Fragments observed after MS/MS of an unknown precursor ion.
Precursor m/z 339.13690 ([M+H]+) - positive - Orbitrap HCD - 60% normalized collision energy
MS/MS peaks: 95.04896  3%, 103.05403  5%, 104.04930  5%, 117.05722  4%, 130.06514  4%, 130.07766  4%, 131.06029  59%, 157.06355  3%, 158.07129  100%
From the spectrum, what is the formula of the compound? C19H19ClN4
2D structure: c1cccc(C(NCC2(c3cccc(Cl)c3)CC2)c2ncn[nH]2)c1
